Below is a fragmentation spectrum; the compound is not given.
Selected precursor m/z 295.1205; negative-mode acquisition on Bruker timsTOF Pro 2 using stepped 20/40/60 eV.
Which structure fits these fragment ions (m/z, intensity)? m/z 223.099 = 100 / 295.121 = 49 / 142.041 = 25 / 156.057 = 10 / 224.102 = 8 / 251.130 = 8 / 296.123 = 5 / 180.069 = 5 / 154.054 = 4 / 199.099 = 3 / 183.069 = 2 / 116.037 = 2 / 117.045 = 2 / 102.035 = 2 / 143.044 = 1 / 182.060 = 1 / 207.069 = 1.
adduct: [M-H]-
neutral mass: 296.1273
precursor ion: C16H15N4O2-
fragments: 251.130 C15H15N4-; 223.099 C13H11N4-; 199.099 C11H11N4-
neutral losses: CO2 (carbon dioxide) to 251.130
formula: C16H16N4O2
rdbe: 11
groups: carboxylic acid; benzene ring; pyrimidine
smiles: O=C(O)CCCc1nc2ccccc2c2nc(C3CC3)nn12
